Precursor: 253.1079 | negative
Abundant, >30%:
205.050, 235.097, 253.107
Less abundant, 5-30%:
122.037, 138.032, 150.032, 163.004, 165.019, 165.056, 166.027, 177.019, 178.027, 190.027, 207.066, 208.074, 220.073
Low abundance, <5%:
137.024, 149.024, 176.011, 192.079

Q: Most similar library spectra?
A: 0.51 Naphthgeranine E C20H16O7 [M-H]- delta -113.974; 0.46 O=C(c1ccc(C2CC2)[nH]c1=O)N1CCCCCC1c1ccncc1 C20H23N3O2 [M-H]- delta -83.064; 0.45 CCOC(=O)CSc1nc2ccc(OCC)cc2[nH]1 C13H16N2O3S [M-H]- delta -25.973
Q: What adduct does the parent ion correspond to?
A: [M-H]-
Q: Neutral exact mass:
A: 254.1154
Q: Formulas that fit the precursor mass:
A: C11H20F2O2S (-0.1 ppm), C13H18O5 (-1.0 ppm), C8H19ClN4O3 (+2.4 ppm), C7H19N4O4P (+3.1 ppm), C14H19FOS (+4.4 ppm); 8 CHNOPSFCl formulas within 5 ppm
Q: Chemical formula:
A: C13H18O5
Q: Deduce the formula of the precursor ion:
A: C13H17O5-
Q: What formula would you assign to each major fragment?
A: 235.097 C13H15O4-, 205.050 C11H9O4-, 166.027 C8H6O4-, 165.056 C9H9O3-, 150.032 C8H6O3-
Q: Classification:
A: Organic oxygen compounds > Organooxygen compounds > Carbonyl compounds
Q: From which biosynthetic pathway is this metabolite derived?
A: Polyketides; Phloroglucinols
Q: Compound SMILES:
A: CCCC(=O)c1c(OC)cc(O)c(CCO)c1O
Q: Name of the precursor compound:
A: Phomalone
Q: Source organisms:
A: Leptosphaeria etheridgei
Q: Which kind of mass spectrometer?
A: Orbitrap ID-X, MSn scans merged into one pseudo-MS2
Q: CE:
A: merged NCE 20/40/45/60
